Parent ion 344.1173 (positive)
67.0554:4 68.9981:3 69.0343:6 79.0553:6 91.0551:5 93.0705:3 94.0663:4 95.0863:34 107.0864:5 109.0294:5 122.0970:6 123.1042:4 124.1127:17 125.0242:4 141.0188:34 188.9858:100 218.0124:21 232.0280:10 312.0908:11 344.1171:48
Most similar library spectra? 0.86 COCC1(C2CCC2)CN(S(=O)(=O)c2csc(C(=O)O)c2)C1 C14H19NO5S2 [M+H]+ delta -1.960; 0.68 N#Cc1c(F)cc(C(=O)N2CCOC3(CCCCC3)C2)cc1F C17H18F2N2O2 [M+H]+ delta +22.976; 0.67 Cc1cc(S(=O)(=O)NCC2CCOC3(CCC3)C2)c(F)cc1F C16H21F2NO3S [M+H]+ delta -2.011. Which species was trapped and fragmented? [M+H]+. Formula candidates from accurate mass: C24H13N3 (-2.7 ppm), C15H21NO6S (+3.1 ppm), C23H18ClN (-8.0 ppm), C11H14F5N5O2 (+9.5 ppm); 66 CHNOPSFCl formulas within 10 ppm. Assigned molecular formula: C15H21NO6S. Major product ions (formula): 218.0124 C7H8NO5S+; 188.9858 C6H5O5S+; 95.0863 C7H11+. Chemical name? 4-{[3-cyclobutyl-3-(methoxymethyl)azetidin-1-yl]sulfonyl}-5-methylfuran-2-carboxylic acid. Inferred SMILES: COCC1(C2CCC2)CN(S(=O)(=O)c2cc(C(=O)O)oc2C)C1. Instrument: Bruker timsTOF Pro 2. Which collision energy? 20/40/60 eV combined. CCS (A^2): 178.3.
